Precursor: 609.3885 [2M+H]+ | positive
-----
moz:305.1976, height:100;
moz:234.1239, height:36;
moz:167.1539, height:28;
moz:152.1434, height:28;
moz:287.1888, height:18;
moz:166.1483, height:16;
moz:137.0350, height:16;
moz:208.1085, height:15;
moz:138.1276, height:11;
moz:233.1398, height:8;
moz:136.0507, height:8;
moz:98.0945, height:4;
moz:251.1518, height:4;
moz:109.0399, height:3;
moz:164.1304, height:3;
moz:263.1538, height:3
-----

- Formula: C16H24N4O2
- What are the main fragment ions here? 305.1976 C16H25N4O2+; 287.1888 C16H23N4O+; 234.1239 C12H16N3O2+; 167.1539 C10H19N2+; 152.1434 C10H18N+
- Common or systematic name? 2-{3-ethyl-octahydro-1H-pyrido[1,2-a]pyrazine-2-carbonyl}-5-methoxypyrimidine
- Structure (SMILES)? CCC1CN2CCCCC2CN1C(=O)c1ncc(OC)cn1
- MS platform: Bruker timsTOF Pro 2
- Energy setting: 60 eV
- Collision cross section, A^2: 252.9
